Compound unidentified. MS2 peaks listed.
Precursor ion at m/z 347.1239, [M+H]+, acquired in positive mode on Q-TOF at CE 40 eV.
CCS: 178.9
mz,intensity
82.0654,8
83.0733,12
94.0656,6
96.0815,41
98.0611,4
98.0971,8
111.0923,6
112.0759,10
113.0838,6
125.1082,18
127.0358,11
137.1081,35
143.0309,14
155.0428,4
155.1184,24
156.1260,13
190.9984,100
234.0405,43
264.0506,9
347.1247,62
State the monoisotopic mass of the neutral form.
346.1163
Which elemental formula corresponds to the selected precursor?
C15H21F2N2O3S+
Neutral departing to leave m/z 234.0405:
C6H11NO
Formula:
C15H20F2N2O3S
Ring/double-bond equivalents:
6
Does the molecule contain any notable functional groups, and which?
tertiary amine; sulfonamide; benzene ring; piperidine; morpholine; aryl fluoride
Identify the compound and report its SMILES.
Cc1cc(S(=O)(=O)N2CCOC3CCN(C)CC32)c(F)cc1F
